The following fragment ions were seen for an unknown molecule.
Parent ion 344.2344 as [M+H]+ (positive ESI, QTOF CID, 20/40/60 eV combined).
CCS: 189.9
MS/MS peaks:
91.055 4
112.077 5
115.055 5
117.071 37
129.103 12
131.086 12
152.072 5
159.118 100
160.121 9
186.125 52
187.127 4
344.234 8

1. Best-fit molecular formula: C20H29N3O2
2. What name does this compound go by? 1-(2-{[1-(5,6,7,8-tetrahydronaphthalen-2-yl)ethyl]amino}acetyl)piperidine-3-carboxamide
3. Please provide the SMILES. CC(NCC(=O)N1CCCC(C(N)=O)C1)c1ccc2c(c1)CCCC2
